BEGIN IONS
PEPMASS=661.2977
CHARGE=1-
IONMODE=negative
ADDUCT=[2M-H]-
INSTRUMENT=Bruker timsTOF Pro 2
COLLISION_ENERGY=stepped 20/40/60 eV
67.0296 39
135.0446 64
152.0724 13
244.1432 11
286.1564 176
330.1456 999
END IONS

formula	C17H21N3O4
groups	carboxylic acid, amide, piperidine, furan, pyrazole
smiles	Cc1oc(C)c(C(=O)N2CCC(n3cc(C(=O)O)cn3)CC2)c1C
name	1-[1-(2,4,5-trimethylfuran-3-carbonyl)piperidin-4-yl]-1H-pyrazole-4-carboxylic acid
